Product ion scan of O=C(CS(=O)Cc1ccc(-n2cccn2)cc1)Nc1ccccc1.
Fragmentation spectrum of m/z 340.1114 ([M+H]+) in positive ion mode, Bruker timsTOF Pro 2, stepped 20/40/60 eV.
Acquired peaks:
mz,intensity
77.040,3
90.047,2
103.054,6
127.054,4
128.063,8
130.065,12
157.077,100
